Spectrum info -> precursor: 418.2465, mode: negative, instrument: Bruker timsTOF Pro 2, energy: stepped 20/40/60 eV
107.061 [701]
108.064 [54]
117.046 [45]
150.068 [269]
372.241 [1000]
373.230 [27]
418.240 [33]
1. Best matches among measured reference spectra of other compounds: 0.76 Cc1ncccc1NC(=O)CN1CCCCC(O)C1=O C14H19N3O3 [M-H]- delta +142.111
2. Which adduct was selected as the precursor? [M+HCOO]-
3. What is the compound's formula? C20H31N5O2
4. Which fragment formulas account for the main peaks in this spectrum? 372.241 C20H30N5O2-, 150.068 C7H8N3O-, 117.046 C7H5N2-, 107.061 C6H7N2-
5. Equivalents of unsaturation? 8
6. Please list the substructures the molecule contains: amide; urea; pyrimidine
7. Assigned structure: CC(=O)N(Cc1cncnc1)C1CCCN(C(=O)NCC2CCCC2)CC1
